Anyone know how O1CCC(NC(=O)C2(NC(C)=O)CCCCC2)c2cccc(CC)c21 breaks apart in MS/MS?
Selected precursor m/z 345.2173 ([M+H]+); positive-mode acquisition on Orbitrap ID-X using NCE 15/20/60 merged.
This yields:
INTENSE [>30%]: 161.0961 [C11H13O+] / 105.0697 [C8H9+]. MODERATE [5-30%]: 185.1288 [C9H17N2O2+] / 168.1021 [C9H14NO2+] / 140.1070 [C8H14NO+] / 133.1011 [C10H13+] / 133.0649 [C9H9O+] / 132.0570 [C9H8O+] / 98.0963 [C6H12N+]. FAINT [<5%]: 143.0856 [C11H11+] / 91.0541 [C7H7+].
